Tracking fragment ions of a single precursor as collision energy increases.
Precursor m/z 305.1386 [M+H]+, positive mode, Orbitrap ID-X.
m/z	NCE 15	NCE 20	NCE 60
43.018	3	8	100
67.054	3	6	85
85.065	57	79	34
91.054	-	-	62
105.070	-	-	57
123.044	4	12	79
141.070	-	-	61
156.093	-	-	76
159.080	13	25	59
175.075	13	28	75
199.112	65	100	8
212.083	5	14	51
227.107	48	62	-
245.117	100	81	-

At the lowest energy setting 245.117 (C15H17O3+) is the base peak; at the highest, 43.018 (C2H3O+) is.
FRAGMENTS: 245.117 C15H17O3+, 227.107 C15H15O2+, 212.083 C14H12O2+, 199.112 C14H15O+, 175.075 C11H11O2+, 159.080 C11H11O+, 123.044 C7H7O2+, 105.070 C8H9+
FORMULA: C17H20O5
CLASS: Organoheterocyclic compounds > Naphthofurans
NP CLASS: Terpenoids > Sesquiterpenoids > Eremophilane sesquiterpenoids
SMILES: CC(=O)OC1c2c(C)coc2C(=O)C23OC2CCC(C)C13C
NAME: 1,10-Epoxydecompositin
